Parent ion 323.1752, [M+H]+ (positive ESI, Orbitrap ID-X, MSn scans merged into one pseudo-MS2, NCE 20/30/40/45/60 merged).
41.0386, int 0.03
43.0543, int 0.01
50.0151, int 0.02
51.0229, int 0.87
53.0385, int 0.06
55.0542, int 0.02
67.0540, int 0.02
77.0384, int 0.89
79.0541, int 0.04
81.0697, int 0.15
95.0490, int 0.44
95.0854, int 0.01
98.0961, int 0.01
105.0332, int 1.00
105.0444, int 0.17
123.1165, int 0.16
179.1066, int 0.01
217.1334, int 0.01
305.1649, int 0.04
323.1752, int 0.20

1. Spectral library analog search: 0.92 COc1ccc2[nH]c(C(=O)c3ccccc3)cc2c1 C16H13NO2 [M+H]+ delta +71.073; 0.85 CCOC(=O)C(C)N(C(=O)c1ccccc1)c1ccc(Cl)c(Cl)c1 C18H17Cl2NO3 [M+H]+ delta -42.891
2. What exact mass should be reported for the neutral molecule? 322.1681
3. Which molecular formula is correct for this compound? C20H22N2O2
4. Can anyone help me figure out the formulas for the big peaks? 105.0332 C7H5O+; 77.0384 C6H5+; 51.0229 C4H3+
5. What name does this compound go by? 1,4-dibenzoyl-2,5-dimethylpiperazine
6. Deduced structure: CC1CN(C(=O)c2ccccc2)C(C)CN1C(=O)c1ccccc1
